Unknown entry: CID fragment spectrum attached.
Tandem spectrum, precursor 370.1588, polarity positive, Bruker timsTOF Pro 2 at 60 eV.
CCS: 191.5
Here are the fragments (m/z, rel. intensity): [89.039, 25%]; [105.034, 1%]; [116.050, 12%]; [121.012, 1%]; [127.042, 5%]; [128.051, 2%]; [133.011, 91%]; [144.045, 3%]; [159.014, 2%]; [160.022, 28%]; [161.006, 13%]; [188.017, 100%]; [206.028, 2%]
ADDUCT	[M+H]+
PRECURSOR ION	C20H24N3O2S+
FRAGMENTS	188.017 C10H6NOS+; 160.022 C9H6NS+
FORMULA	C20H23N3O2S
SMILES	O=C(NCC1CC1)C1CCCN(C(=O)c2ncsc2-c2ccccc2)C1
